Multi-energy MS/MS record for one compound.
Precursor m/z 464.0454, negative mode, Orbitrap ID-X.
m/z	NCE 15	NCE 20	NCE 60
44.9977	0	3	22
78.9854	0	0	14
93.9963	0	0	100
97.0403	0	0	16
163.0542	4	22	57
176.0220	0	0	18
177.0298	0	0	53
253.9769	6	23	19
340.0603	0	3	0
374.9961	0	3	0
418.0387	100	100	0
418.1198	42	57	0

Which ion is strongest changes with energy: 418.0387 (C16H18Cl2N3O4S-) at the low end, 93.9963 (CH4NO2S-) at the high end.
adduct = [M+HCOO]-
formula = C16H19Cl2N3O4S
smiles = C(NC(=O)C=Cc1ccc(Cl)c(Cl)c1)C(=O)N1CCN(S(C)(=O)=O)CC1
